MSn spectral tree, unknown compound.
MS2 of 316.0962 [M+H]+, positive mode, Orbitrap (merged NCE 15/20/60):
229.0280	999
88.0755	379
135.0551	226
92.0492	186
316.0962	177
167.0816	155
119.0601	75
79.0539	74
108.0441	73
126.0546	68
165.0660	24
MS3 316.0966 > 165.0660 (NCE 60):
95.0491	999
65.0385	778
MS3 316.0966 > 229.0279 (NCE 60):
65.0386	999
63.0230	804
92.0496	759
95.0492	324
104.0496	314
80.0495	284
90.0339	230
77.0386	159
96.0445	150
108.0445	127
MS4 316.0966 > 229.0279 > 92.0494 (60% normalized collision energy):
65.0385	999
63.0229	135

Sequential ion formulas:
C12H18N3O5S+ -(C4H9NO3S)-> C8H9N2O2+
C12H18N3O5S+ -(C4H9NO)-> C8H9N2O4S+ -(C2H3NO4S)-> C6H6N+
Formula: C12H17N3O5S
Smiles: O=C(O)c1cccc(CCNS(=O)(=O)N2CCOCC2)n1
